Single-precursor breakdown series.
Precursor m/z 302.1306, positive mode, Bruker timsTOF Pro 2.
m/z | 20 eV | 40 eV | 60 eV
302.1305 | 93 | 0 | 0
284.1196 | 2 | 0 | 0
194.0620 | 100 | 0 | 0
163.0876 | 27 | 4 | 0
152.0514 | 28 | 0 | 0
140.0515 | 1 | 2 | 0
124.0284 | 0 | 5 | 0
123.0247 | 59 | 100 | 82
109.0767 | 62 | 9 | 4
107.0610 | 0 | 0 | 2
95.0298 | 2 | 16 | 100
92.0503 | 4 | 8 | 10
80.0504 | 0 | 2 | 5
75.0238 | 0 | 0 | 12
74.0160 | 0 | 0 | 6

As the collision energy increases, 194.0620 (C10H9FNO2+) gives way to 95.0298 (C6H4F+) as the dominant ion.
ADDUCT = [M+H]+
FORMULA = C16H16FN3O2
SMILES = O=C(CCNC(=O)c1ccc(F)cc1)NCc1cccnc1
